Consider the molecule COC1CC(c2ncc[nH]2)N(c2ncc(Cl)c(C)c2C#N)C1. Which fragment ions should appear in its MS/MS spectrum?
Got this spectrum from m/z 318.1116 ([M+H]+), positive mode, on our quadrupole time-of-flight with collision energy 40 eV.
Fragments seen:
69.0451=14 C3H5N2+,78.0341=6 C5H4N+
95.0610=13 C5H7N2+,119.0613=100 C7H7N2+
151.0064=13 C7H4ClN2+,157.0645=9
179.0379=29 C9H8ClN2+,180.0347=15
181.0394=38,192.0331=72 C9H7ClN3+
209.0357=40 C9H8ClN3O+,218.0485=84 C11H9ClN3+
224.0588=28 C10H11ClN3O+,250.0746=6 C12H13ClN3O+
